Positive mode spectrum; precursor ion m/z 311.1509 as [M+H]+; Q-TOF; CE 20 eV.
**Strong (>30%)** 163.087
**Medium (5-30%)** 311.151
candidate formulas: C17H18N4O2 (+2.1 ppm), C13H23FO7 (+2.7 ppm), C9H23ClN8S (-6.0 ppm); 33 CHNOPSFCl formulas within 10 ppm
formula: C17H18N4O2
fragments: 163.087 C9H11N2O+
smiles: O=C1NCc2ccc(NC(=O)c3n[nH]c4c3CCCCC4)cc21
